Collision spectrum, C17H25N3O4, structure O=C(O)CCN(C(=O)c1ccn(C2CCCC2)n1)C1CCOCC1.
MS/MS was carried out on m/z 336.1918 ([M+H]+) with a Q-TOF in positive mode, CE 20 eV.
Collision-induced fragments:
336.192 50 C17H26N3O4+
318.183 10 C17H24N3O3+
252.135 100 C12H18N3O3+
234.125 46 C12H16N3O2+
192.114 14 C10H14N3O+
181.098 12
163.088 70 C9H11N2O+
Collision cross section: 180.3
